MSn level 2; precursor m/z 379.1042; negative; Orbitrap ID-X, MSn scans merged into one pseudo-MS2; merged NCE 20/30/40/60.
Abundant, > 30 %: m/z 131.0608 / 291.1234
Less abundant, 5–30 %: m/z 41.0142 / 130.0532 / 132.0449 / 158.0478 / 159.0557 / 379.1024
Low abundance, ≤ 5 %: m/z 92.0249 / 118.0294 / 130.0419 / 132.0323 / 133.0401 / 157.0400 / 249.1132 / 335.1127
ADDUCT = [M-H]-
CANDIDATE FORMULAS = C14H22ClF5N2S (+0.6 ppm), C19H16N4O5 (-1.6 ppm), C10H15F3N10OS (+3.1 ppm), C15H25Cl2F3O3 (-4.8 ppm); 75 CHNOPSFCl formulas within 5 ppm
FORMULA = C19H16N4O5
FRAGMENTS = 335.1127 C18H15N4O3-, 291.1234 C17H15N4O-, 132.0449 C8H6NO-, 118.0294 C7H4NO-, 92.0249 C4H2N3-
SMILES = O=C(O)Cc1ccc(Nc2nccc(Nc3ccc(O)c(C(=O)O)c3)n2)cc1
